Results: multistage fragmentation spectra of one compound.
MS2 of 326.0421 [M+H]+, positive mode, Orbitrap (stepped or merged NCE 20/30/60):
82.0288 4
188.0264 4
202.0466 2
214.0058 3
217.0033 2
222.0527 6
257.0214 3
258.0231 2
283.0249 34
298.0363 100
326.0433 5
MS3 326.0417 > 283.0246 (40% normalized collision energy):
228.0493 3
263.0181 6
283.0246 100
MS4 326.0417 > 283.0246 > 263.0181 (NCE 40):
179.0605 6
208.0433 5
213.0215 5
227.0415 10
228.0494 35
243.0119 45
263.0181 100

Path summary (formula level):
C13H8ClF3N5+ -(HN3)-> C13H7ClF3N2+ -(FH)-> C13H6ClF2N2+
FORMULA	C13H7ClF3N5
SMILES	FC(F)(F)c1cc(-c2cncc(-c3nn[nH]n3)c2)ccc1Cl
